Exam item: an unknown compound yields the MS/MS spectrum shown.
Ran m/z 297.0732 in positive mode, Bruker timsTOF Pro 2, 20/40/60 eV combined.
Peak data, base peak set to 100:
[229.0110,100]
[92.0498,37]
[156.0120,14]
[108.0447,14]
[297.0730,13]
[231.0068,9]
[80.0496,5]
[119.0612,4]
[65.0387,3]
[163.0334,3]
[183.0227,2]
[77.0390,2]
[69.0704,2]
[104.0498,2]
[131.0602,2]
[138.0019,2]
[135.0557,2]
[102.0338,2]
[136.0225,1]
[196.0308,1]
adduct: [M+H]+
formula: C13H16N2O2S2
smiles: C1CCC(SCC2=Nc3ccccc3S(=O)(=O)N2)C1
